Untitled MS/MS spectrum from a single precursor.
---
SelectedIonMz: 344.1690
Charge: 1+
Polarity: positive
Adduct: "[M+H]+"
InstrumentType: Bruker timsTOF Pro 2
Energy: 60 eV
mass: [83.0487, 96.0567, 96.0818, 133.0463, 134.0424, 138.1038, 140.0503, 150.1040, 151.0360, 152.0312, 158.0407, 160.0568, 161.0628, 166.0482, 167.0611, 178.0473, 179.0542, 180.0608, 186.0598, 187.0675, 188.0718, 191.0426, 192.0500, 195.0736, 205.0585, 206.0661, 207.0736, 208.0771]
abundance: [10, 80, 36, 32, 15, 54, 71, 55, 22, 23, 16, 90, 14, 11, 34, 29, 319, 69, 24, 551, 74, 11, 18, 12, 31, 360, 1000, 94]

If [M+H]+ is correct, the neutral compound is 344.1690 - 1.0073 = 343.1617 Da.
My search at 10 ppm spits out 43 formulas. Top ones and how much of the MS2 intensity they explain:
C13H25N7S2 +1.3 ppm, 89%
C18H19F2N5 +2.5 ppm, 92%
C12H21N7O5 +3.8 ppm, 87%
C10H23F2N7O2S +4.4 ppm, 90%
C15H26ClN5S +5.8 ppm, 92%
Fragment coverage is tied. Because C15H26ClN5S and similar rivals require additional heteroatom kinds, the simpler C18H19F2N5 is chosen (+2.5 ppm; RDBE 11).
Product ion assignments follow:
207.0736 C11H9F2N2+, loss of C7H11N3
206.0661 C11H8F2N2+, loss of C7H12N3
187.0675 C11H8FN2+, loss of C7H12FN3
179.0542 C10H7F2N+, loss of C8H13N4
160.0568 C10H7FN+, loss of C8H13FN4
150.1040 C8H12N3+, loss of C10H8F2N2
140.0503 C10H6N+, loss of C8H14F2N4
138.1038 C7H12N3+, loss of C11H8F2N2
96.0567 C4H6N3+, loss of C14H14F2N2
Substructures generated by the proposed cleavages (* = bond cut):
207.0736 *CNc1cc(C)nc2c(F)c(F)ccc12
206.0661 *CNc1cc(C)nc2c(F)c(F)ccc12
179.0542 *c1cc(C)nc2c(F)c(F)ccc12
150.1040 *Cc1nnc2n1CCCCC2
Everything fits 7,8-difluoro-2-methyl-N-({5H,6H,7H,8H,9H-[1,2,4]triazolo[4,3-a]azepin-3-yl}methyl)quinolin-4-amine, C18H19F2N5, SMILES Cc1cc(NCc2nnc3n2CCCCC3)c2ccc(F)c(F)c2n1.
